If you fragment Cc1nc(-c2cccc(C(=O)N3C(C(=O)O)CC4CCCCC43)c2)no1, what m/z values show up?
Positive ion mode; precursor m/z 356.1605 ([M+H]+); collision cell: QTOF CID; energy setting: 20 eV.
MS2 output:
(187.051,100) (C10H7N2O2+)
(310.156,51) (C18H20N3O2+)
(356.161,42) (C19H22N3O4+)
(124.113,21) (C8H14N+)
(204.078,5) (C10H10N3O2+)
CCS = 185.9
